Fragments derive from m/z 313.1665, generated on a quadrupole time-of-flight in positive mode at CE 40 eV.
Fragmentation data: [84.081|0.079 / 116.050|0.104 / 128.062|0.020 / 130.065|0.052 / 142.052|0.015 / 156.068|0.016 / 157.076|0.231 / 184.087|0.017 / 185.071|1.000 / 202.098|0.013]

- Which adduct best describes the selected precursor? [M+H]+
- Formula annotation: C17H20N4O2
- Substructures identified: amide, lactam, benzene ring, pyrazole
- Annotation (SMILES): Cc1ccn(-c2ccc(C(=O)NC3CCCCNC3=O)cc2)n1
